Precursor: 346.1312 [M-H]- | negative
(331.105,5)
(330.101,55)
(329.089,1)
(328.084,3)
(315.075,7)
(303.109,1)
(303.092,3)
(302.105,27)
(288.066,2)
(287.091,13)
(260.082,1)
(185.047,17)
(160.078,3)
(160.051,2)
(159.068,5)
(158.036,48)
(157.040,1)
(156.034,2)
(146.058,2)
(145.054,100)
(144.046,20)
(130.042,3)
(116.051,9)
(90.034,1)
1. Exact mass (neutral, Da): 347.1382
2. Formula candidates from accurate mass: C19H17N5O2 (+0.7 ppm), C19H25NOS2 (+2.1 ppm), C9H26N5O5PS (-2.2 ppm), C8H20ClF2N9O2 (-3.4 ppm); 63 CHNOPSFCl formulas within 10 ppm
3. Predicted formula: C19H17N5O2
4. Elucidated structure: CC1(C)C(=O)Nc2ccc(C(=O)Nc3ccc(-n4cnnc4)cc3)cc21
5. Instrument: Bruker timsTOF Pro 2
6. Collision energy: 60 eV
7. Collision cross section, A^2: 195.0
